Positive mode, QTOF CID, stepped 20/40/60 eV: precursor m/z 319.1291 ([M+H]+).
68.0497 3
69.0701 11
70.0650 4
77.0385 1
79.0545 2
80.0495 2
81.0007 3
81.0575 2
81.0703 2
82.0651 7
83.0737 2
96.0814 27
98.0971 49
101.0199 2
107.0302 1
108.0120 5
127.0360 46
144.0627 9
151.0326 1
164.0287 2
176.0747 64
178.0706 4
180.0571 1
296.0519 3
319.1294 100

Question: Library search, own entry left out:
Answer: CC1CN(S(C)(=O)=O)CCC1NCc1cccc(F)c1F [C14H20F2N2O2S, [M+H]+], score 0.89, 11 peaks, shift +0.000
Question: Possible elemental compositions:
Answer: C7H20F2N8S2 (-0.7 ppm), C14H20F2N2O2S (+1.5 ppm), C11H19ClN6O3 (+3.5 ppm), C7H17F3N8OS (+6.3 ppm), C11H22Cl2F2N4 (+9.0 ppm); 58 CHNOPSFCl formulas within 10 ppm
Question: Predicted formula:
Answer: C14H20F2N2O2S
Question: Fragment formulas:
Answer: 176.0747 C7H14NO2S+, 144.0627 C7H8F2N+, 127.0360 C7H5F2+, 108.0120 C2H6NO2S+, 98.0971 C6H12N+, 96.0814 C6H10N+, 82.0651 C5H8N+, 69.0701 C5H9+
Question: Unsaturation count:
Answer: 5
Question: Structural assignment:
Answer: CC1CN(S(C)(=O)=O)CCC1NCc1cc(F)ccc1F
